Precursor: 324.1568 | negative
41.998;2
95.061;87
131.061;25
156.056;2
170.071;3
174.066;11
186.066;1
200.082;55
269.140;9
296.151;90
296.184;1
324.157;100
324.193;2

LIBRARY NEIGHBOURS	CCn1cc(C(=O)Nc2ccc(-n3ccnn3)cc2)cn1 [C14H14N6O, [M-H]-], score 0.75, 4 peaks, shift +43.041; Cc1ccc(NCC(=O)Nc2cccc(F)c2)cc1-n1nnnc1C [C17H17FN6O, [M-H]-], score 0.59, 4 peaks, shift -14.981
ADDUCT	[M-H]-
CANDIDATE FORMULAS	C16H27N3S2 (-1.7 ppm), C8H20F5N7O (-2.7 ppm), C18H28ClNS (+3.0 ppm), C16H19N7O (-3.2 ppm); 16 CHNOPSFCl formulas within 5 ppm
FORMULA	C16H19N7O
FRAGMENTS	95.061 C5H7N2-
SMILES	c1cc(C(=O)NCCn2nc(C)cc2C)cc(-n2cnnn2)c1C
NAME	EiM08-40251
INSTRUMENT	Orbitrap ID-X
COLLISION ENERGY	NCE 20%
